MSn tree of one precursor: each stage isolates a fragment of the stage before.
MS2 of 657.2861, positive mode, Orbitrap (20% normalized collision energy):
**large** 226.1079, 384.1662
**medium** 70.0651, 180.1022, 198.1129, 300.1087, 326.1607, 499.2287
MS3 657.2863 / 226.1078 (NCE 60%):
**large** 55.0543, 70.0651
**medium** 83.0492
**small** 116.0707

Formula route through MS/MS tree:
C30H45N2O14+, minus C19H29NO10 gives C11H16NO4+
adduct	[M+H]+
formula	C30H44N2O14
smiles	O=C(OCOC(=O)C1CCCN1C(=O)CCCCC(=O)N1CCCC1C(=O)OCOC(=O)OC1CCOCC1)OC1CCOCC1
name	amyloid P-IN-1
